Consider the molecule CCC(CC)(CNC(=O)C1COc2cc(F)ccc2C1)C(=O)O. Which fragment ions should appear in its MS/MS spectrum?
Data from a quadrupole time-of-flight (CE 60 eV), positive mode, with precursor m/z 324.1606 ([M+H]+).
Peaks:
77.039 [20] | 95.029 [2] "C6H4F+" | 97.046 [2] "C6H6F+" | 100.113 [12] "C6H14N+" | 102.047 [2] |
103.055 [100] "C8H7+" | 109.046 [4] "C7H6F+" | 121.046 [3] "C8H6F+" | 123.061 [89] "C8H8F+" | 131.050 [3] "C9H7O+" |
133.045 [3] "C9H6F+" | 151.056 [45] "C9H8FO+"
